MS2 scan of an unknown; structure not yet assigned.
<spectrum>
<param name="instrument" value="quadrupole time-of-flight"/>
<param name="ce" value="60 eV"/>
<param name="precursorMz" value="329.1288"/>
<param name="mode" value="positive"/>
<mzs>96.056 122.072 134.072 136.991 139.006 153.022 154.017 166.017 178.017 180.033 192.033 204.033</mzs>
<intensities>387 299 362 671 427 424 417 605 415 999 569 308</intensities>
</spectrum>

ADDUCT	[M+H]+
NEUTRAL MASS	328.1203
PRECURSOR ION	C16H18ClN6+
FRAGMENTS	192.033 C9H7ClN3+; 180.033 C8H7ClN3+; 178.017 C8H5ClN3+; 166.017 C7H5ClN3+; 154.017 C6H5ClN3+; 153.022 C7H6ClN2+; 139.006 C6H4ClN2+; 136.991 C6H2ClN2+
FORMULA	C16H17ClN6
GROUPS	aniline nitrogen; nitrile; pyridine; piperidine; aryl chloride
SMILES	N#Cc1cnc(N2CCCC(c3nncn3C3CC3)C2)c(Cl)c1
